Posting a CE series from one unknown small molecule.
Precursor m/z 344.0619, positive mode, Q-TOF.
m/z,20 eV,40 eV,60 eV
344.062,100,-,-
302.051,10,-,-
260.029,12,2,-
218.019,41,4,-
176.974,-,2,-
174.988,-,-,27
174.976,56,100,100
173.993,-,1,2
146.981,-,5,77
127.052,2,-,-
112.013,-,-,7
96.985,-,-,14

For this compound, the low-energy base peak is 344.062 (C14H13ClF2N3O3+) and the high-energy base peak is 174.976 (C7H2ClF2O+).
Question: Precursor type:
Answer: [M+H]+
Question: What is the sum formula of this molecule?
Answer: C14H12ClF2N3O3
Question: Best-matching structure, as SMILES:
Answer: Cc1nnc(C2CN(C(=O)c3ccc(F)c(Cl)c3F)CCO2)o1
Question: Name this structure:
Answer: 4-(3-chloro-2,4-difluorobenzoyl)-2-(5-methyl-1,3,4-oxadiazol-2-yl)morpholine
